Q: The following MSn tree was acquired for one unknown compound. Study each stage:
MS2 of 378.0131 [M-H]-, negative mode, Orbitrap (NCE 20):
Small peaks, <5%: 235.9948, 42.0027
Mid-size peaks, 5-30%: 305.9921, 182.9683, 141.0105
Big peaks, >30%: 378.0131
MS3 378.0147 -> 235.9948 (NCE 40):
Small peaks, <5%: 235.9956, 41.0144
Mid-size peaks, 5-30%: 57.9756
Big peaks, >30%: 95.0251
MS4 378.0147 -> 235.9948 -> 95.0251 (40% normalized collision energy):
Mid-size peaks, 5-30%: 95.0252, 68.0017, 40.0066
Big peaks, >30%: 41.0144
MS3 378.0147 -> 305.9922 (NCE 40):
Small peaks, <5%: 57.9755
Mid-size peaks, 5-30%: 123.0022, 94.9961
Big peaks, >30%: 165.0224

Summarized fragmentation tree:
C16H13ClN3O2S2- -(C3H4O2)-> C13H9ClN3S2-
FORMULA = C16H14ClN3O2S2
SMILES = Cc1cc(Cl)ccc1OC(C)C(=O)Nc1nnc(-c2cccs2)s1
NAME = 2-(4-chloro-2-methylphenoxy)-N-(5-thien-2-yl-1,3,4-thiadiazol-2-yl)propanamide
